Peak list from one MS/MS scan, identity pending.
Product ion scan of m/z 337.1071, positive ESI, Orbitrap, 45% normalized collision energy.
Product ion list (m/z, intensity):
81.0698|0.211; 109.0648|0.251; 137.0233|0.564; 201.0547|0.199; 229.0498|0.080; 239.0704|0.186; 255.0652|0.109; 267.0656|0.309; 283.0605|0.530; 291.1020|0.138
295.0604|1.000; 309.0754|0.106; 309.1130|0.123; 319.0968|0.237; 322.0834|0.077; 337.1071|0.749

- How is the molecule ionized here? [M+H]+
- List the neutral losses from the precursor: H2O (water) to 319.0968; CO (carbon monoxide) to 309.1130
- What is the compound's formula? C20H16O5
- What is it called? Glabrone
- Translate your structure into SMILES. CC1(C)C=Cc2c(ccc(-c3coc4cc(O)ccc4c3=O)c2O)O1
- Primary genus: Glycyrrhiza
